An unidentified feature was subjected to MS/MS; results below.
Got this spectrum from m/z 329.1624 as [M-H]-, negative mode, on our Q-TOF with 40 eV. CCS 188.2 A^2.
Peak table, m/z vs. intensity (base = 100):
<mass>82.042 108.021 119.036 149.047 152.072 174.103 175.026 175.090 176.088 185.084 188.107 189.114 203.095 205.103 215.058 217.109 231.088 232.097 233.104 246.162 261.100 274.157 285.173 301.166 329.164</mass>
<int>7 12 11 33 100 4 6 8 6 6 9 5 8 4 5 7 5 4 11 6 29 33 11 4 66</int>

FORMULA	C17H22N4O3
SMILES	CC(C1CC1)n1nccc1NC(=O)c1coc(C2CCOCC2)n1
